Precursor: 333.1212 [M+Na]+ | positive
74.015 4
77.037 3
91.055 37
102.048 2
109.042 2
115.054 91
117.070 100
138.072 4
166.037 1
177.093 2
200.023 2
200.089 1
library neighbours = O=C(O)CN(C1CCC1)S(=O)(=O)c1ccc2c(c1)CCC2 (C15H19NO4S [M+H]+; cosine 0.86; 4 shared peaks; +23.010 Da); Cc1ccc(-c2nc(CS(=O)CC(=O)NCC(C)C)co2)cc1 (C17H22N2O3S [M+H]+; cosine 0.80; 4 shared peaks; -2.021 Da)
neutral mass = 310.1317
formula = C18H18N2O3
fragments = 117.070 C9H9+, 115.054 C9H7+, 91.055 C7H7+
smiles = COC(=O)c1cccc(C(=O)N(C)C2CCc3ccccc32)n1
name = methyl 6-[(2,3-dihydro-1H-inden-1-yl)(methyl)carbamoyl]pyridine-2-carboxylate
instrument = Bruker timsTOF Pro 2
collision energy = 60 eV
ccs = 180.2
